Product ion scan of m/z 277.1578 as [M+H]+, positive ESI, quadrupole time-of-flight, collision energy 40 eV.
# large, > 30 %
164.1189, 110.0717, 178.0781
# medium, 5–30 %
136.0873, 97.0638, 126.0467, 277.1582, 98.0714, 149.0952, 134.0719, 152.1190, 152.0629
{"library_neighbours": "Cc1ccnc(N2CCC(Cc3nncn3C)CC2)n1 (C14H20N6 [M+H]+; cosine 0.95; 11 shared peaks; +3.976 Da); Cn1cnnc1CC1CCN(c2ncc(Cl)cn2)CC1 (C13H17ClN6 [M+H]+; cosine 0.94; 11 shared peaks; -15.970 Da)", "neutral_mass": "276.1499", "formula": "C13H17FN6", "fragments": "178.0781 C9H9FN3+; 164.1189 C9H14N3+; 136.0873 C7H10N3+; 134.0719 C7H8N3+; 126.0467 C5H5FN3+; 110.0717 C5H8N3+; 98.0714 C4H8N3+; 97.0638 C4H7N3+", "smiles": "C1CN(c2ncc(F)cn2)CCC1Cc1nncn1C"}
